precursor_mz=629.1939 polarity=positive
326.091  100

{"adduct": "[2M+Na]+", "neutral_mass": "303.1019", "formula": "C15H14FN3O3", "instrument": "Bruker timsTOF Pro 2", "collision_energy": "20 eV", "ccs": "256.8"}
